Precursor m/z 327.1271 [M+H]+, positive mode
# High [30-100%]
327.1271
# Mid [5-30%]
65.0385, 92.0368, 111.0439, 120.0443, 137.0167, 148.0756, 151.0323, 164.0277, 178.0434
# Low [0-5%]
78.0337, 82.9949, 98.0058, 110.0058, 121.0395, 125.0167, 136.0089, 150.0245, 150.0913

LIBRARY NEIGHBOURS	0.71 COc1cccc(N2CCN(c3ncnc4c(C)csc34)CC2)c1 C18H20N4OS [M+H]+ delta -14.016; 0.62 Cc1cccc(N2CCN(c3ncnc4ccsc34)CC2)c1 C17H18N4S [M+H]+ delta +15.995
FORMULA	C17H18N4OS
PRECURSOR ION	C17H19N4OS+
FRAGMENTS	178.0434 C8H8N3S+; 164.0277 C7H6N3S+; 148.0756 C9H10NO+; 137.0167 C6H5N2S+; 136.0089 C6H4N2S+; 120.0443 C7H6NO+; 78.0337 C5H4N+; 65.0385 C5H5+
SMILES	COc1cccc(N2CCN(c3nc4cnccc4s3)CC2)c1
INSTRUMENT	Orbitrap ID-X, MSn scans merged into one pseudo-MS2
COLLISION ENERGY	NCE 20/40/60 merged
